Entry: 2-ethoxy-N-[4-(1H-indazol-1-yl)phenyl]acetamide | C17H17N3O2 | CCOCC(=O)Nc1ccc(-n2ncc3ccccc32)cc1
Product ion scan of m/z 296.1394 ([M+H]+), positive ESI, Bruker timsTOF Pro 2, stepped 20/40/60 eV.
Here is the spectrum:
+++, over 30% at m/z 296.140 [C17H18N3O2+].
++, 5 to 30% at m/z 222.103 [C14H12N3+]	194.084 [C13H10N2+]	209.095	193.077 [C13H9N2+]	195.091 [C13H11N2+]	210.102 [C13H12N3+]	181.077.
